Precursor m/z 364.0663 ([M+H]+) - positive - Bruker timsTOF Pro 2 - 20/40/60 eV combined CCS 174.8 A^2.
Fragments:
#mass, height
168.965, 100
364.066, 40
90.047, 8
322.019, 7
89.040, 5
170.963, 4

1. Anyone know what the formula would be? C16H18BrN3O2
2. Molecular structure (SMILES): CCCn1nc(C(=O)N(C)Cc2ccccc2Br)ccc1=O
